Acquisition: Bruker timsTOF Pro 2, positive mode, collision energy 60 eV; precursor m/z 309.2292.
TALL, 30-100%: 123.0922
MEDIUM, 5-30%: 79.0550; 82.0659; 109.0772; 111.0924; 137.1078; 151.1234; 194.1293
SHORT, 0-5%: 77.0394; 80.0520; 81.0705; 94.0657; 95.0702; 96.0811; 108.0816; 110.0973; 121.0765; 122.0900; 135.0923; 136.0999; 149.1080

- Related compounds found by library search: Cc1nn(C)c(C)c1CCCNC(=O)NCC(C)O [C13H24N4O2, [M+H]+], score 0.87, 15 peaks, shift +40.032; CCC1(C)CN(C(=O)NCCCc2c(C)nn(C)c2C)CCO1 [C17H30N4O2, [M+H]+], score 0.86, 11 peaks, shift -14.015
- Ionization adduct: [M+H]+
- Formula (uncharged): C16H28N4O2
- how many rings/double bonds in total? 5
- Groups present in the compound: alcohol, urea, pyrazole
- Resolved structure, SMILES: Cc1nn(C)c(C)c1CCCNC(=O)NCCC1(O)CCC1
